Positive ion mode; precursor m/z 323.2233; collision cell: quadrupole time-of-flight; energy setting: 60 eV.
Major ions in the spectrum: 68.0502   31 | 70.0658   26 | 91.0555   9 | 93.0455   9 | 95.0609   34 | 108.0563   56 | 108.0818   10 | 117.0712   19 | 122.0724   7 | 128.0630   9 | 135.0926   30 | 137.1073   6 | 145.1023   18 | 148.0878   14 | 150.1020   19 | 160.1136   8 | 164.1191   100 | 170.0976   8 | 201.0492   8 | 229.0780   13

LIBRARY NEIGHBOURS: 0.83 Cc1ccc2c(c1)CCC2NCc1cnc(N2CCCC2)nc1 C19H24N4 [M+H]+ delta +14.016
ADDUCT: [M+H]+
NEUTRAL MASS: 322.2157
FORMULA: C20H26N4
NAME: N-{[2-(pyrrolidin-1-yl)pyrimidin-5-yl]methyl}-6,7,8,9-tetrahydro-5H-benzo[7]annulen-5-amine
SMILES: c1ccc2c(c1)CCCCC2NCc1cnc(N2CCCC2)nc1
